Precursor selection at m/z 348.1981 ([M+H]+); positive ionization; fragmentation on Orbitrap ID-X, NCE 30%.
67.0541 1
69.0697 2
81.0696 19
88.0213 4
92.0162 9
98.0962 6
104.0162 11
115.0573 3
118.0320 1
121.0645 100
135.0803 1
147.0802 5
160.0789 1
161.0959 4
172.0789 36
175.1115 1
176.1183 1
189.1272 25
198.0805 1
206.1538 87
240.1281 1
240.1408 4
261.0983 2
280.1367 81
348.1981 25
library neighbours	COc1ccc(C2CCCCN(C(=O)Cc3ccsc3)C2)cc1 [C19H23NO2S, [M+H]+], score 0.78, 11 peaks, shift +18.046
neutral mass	347.1919
formula	C20H29NO2S
fragments	280.1367 C15H22NO2S+; 206.1538 C13H20NO+; 121.0645 C8H9O+
smiles	COc1ccc(C2CCCCN(C(=O)CSC3CCCC3)C2)cc1
